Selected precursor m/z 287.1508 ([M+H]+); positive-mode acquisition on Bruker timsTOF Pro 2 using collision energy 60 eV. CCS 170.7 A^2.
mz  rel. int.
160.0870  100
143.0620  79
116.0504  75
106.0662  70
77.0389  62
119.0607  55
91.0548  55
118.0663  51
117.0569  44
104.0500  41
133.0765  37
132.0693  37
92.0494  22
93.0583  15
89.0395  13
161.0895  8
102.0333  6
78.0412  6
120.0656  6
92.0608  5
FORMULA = C15H18N4O2
SMILES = CCCC(=O)NCC(=O)Nc1ccn(-c2ccccc2)n1
